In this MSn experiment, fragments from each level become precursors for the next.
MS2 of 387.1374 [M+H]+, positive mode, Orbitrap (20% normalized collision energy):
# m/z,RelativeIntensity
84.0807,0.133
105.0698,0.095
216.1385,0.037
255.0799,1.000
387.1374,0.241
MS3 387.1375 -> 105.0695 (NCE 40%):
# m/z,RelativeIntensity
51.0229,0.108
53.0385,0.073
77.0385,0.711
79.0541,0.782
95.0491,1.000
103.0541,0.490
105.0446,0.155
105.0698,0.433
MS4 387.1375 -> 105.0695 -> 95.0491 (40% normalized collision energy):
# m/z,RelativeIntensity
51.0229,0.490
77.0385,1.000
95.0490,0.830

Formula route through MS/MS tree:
C20H23N2O4S+ -(C12H14N2O4S)-> C8H9+
Q: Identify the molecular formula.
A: C20H22N2O4S
Q: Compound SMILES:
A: O=C(O)c1ccc(C(=O)NC2CCN(C(=O)CCc3ccccc3)CC2)s1
